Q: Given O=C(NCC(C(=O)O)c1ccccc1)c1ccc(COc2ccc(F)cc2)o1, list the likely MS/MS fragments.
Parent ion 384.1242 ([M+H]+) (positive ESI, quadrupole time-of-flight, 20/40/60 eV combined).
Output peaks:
strong (>30%): 366.1138 [C21H17FNO4+] 338.1190 [C20H17FNO3+] 254.0816 [C15H12NO3+] 248.0725 [C13H11FNO3+] 219.0458 [C12H8FO3+] 191.0508 [C11H8FO2+] 163.0560 [C10H8FO+] 108.0209 [C6H4O2+] 103.0545 [C8H7+] | medium (5-30%): 272.0922 [C15H14NO4+] 227.0945 198.0917 [C13H12NO+] 135.0608 115.0546 [C9H7+] 97.0285 [C5H5O2+] 80.0257 [C5H4O+]
